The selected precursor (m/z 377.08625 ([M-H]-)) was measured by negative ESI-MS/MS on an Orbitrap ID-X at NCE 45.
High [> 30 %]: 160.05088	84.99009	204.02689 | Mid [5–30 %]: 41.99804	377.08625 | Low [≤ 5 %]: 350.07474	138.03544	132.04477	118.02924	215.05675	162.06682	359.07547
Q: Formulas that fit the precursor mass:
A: C15H18N6O2S2 (+0.7 ppm), C17H13F3N4O3 (-1.2 ppm), C11H18ClF3N4O5 (+4.6 ppm); 83 CHNOPSFCl formulas within 5 ppm
Q: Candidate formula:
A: C17H13F3N4O3
Q: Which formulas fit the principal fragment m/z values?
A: 160.05088 C8H6N3O-; 84.99009 CF3O-; 41.99804 CNO-
Q: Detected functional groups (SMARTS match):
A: amide, benzene ring, pyrazole, pyrimidine, trifluoromethyl
Q: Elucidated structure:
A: O=C(c1cccc(OC(F)(F)F)c1)N1CCc2nc3cc[nH]n3c(=O)c2C1
